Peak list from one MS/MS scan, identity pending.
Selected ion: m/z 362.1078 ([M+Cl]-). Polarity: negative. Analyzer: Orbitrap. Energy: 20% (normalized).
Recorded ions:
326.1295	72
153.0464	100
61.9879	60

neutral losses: ClH (hydrogen chloride) to 326.1295
formula: C18H18FN3O2
smiles: NC(=O)c1cc(NC(=O)NC2(Cc3ccccc3)CC2)ccc1F
